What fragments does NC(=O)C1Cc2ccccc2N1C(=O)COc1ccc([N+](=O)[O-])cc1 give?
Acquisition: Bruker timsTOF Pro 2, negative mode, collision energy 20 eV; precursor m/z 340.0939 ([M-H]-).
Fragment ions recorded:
DOMINANT (> 30 %)	122.0250 [C6H4NO2-]; 138.0193 [C6H4NO3-]; 152.0353 [C7H6NO3-]; 161.0721 [C9H9N2O-]; 180.0299 [C8H6NO4-]; 297.0881 [C16H13N2O4-]
INTERMEDIATE (5–30 %)	121.0293 [C7H5O2-]; 187.0483; 187.0519 [C10H7N2O2-]; 279.0793 [C16H11N2O3-]
MINOR (≤ 5 %)	150.0181 [C7H4NO3-]; 340.0917 [C17H14N3O5-]
Ion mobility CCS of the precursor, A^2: 172.8
